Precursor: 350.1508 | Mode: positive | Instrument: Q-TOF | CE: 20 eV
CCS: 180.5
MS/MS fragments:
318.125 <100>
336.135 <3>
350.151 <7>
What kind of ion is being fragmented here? [M+H]+
Which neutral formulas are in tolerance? C20H19N3O3 (+2.5 ppm), C19H24ClNO3 (-2.7 ppm), C10H17F6N7 (-4.1 ppm), C14H27ClF3NOS (-5.4 ppm), C14H20N7O2P (+5.5 ppm); 65 CHNOPSFCl formulas within 10 ppm
Molecular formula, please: C20H19N3O3
Fragmentation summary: 336.135 C19H18N3O3+; 318.125 C19H16N3O2+
What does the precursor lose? CH4O (methanol) to 318.125
Structure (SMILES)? COC(=O)c1cc(C(=O)Nc2c(C)cccc2C)n(-c2ccccc2)n1
